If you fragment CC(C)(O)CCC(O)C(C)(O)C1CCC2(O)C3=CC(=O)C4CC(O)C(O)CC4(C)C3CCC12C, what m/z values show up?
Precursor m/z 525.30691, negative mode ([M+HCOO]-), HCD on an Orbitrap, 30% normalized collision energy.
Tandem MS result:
Ion m/z	INTENSITY	label
525.30493	3
479.29880	100	C27H43O7-
461.28964	3	C27H41O6-
379.15695	5
319.18997	18	C19H27O4-
301.17975	3	C19H25O3-
159.10249	40	C8H15O3-
83.05012	3	C5H7O-
44.99797	26
